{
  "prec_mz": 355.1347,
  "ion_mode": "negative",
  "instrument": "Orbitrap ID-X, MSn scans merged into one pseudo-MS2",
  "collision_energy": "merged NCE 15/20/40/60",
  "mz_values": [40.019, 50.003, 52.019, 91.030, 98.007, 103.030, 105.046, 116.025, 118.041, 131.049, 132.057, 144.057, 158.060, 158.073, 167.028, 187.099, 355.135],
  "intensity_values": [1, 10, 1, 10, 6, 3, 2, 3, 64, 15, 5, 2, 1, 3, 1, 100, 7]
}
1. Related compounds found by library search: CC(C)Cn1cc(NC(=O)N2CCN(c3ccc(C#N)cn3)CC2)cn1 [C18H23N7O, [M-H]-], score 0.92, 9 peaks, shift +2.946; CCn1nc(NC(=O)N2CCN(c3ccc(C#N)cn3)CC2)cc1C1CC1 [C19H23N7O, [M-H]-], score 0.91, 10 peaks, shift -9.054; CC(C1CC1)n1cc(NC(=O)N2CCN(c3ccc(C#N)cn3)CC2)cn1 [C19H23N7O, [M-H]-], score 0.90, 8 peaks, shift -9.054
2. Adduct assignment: [M-H]-
3. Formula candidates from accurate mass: C17H20N6OS (+0.1 ppm), C15H30FO2PS2 (+3.1 ppm), C12H24N2O10 (-3.1 ppm), C16H24N2O5S (+3.9 ppm), C22H17FN4 (-4.9 ppm); 40 CHNOPSFCl formulas within 5 ppm
4. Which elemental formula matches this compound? C17H20N6OS
5. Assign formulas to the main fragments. 187.099 C10H11N4-; 132.057 C7H6N3-; 131.049 C7H5N3-; 118.041 C6H4N3-; 103.030 C6H3N2-; 98.007 C4H4NS-; 91.030 C5H3N2-; 50.003 C3N-
6. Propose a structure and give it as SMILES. Cc1csc(C(C)NC(=O)N2CCN(c3ccc(C#N)cn3)CC2)n1
